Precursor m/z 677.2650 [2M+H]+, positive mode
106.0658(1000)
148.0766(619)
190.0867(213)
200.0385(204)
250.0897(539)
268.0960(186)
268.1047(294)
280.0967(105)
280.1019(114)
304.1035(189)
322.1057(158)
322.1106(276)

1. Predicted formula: C16H22N2O4S
2. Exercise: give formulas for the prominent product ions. 322.1106 C16H20NO4S+, 250.0897 C13H16NO2S+, 200.0385 C8H10NO3S+, 190.0867 C11H12NO2+, 148.0766 C9H10NO+, 106.0658 C7H8N+
3. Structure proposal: NC(=O)CCN(C(=O)CS(=O)(=O)C1CCCC1)c1ccccc1
4. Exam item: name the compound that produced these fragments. 3-[2-(cyclopentanesulfonyl)-N-phenylacetamido]propanamide
5. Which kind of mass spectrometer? Bruker timsTOF Pro 2
6. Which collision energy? 60 eV
7. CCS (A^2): 242.7
